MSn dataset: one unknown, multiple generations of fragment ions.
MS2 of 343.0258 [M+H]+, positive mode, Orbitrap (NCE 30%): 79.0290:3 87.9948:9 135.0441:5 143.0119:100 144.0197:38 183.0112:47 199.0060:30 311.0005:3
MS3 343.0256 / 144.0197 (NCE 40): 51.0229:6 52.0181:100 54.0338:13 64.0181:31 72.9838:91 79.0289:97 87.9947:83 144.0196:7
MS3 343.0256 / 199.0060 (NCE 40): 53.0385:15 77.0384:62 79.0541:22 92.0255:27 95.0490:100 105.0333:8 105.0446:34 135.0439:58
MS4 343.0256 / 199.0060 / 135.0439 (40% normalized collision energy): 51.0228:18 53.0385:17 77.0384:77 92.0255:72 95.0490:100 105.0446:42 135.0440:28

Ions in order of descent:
C12H12ClN4O4S+, minus C4H5ClN4 gives C8H7O4S+, minus O2S gives C8H7O2+
formula	C12H11ClN4O4S
smiles	COC(=O)c1ccccc1S(=O)(=O)NNc1ccc(Cl)nn1
